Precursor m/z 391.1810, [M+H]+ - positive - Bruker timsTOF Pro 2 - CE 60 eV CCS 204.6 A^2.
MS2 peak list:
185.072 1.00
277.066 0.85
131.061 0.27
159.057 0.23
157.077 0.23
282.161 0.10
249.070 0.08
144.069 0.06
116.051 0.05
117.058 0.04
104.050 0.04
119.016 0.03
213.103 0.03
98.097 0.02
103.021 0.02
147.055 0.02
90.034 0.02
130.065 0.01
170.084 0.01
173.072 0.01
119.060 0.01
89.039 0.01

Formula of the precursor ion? C19H27N4O3S+. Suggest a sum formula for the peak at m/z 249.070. C12H13N2O2S+. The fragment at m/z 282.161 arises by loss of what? C2H7NO2S. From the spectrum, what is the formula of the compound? C19H26N4O3S. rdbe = 9. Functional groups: amide, sulfone, primary amine, benzene ring, piperidine, imidazole. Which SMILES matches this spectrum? Cc1nc2cc(C(=O)N3CCCCC3CN)ccc2n1C1CCS(=O)(=O)C1.
